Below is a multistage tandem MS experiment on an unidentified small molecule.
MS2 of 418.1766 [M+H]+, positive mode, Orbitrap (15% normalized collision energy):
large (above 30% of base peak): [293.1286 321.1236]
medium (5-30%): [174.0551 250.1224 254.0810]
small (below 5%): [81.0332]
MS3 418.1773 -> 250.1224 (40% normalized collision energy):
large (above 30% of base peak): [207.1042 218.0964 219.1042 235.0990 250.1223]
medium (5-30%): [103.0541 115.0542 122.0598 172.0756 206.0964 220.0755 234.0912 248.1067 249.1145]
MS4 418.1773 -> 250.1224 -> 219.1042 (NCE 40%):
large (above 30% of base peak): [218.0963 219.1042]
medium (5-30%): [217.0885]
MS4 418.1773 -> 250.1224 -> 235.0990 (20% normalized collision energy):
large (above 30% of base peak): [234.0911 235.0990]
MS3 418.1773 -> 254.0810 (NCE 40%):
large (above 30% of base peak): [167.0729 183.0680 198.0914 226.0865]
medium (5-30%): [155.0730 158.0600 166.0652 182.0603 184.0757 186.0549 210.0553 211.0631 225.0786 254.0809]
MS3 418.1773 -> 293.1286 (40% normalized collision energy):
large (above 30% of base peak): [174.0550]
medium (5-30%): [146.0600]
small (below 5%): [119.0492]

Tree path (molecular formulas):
C24H24N3O4+ -(C9H12N2O)-> C15H12NO3+
C24H24N3O4+ -(C6H7NO2)-> C18H17N2O2+
{"formula": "C24H23N3O4", "smiles": "COc1ccc2cc(C(=O)NC(Cc3ccccc3)C(=O)NCc3ccco3)[nH]c2c1"}
